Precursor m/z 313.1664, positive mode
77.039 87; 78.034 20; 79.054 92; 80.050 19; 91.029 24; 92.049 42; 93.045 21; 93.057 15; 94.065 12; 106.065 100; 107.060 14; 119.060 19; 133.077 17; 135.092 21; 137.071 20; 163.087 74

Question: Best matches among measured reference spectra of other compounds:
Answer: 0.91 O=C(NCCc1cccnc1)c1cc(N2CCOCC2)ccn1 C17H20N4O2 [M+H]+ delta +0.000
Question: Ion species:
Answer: [M+H]+
Question: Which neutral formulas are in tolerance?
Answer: C10H20N10S (-0.6 ppm), C17H20N4O2 (+1.6 ppm), C13H25FO7 (+2.2 ppm), C11H22F2N4O4 (-5.7 ppm); 30 CHNOPSFCl formulas within 10 ppm
Question: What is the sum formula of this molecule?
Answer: C17H20N4O2
Question: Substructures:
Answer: amide; pyridine; morpholine
Question: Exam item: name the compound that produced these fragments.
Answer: N-[(6-methylpyridin-2-yl)methyl]-4-(morpholin-4-yl)pyridine-2-carboxamide
Question: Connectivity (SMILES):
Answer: Cc1cccc(CNC(=O)c2cc(N3CCOCC3)ccn2)n1
Question: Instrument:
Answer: Bruker timsTOF Pro 2
Question: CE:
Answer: 60 eV
Question: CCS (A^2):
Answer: 178.1
